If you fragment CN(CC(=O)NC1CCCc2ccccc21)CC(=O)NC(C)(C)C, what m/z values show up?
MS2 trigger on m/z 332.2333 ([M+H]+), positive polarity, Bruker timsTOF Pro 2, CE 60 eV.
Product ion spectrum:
91.0551 999 C7H7+
101.0719 90 C4H9N2O+
103.0560 80 C8H7+
115.0549 122 C9H7+
116.0626 205 C9H8+
129.0706 213 C10H9+
131.0862 945 C10H11+
